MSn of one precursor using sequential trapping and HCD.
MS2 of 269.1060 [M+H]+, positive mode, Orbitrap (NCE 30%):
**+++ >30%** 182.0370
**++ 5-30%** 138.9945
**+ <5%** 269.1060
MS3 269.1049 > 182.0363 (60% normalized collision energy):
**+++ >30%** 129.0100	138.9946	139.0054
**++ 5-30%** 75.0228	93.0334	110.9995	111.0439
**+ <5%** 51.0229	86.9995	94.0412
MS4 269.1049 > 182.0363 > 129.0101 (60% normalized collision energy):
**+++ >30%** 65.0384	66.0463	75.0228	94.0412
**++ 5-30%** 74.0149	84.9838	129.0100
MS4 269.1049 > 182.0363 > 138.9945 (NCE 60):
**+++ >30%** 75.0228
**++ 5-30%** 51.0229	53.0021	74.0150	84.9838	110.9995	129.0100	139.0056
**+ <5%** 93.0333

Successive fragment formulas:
C13H18ClN2O2+ -(C4H9NO)-> C9H9ClNO+ -(C3H3N)-> C6H6ClO+
C13H18ClN2O2+ -(C4H9NO)-> C9H9ClNO+ -(C2H5N)-> C7H4ClO+
Which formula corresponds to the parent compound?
C13H17ClN2O2
Give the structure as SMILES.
O=C(NCCN1CCOCC1)c1ccc(Cl)cc1
Library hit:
moclobemide
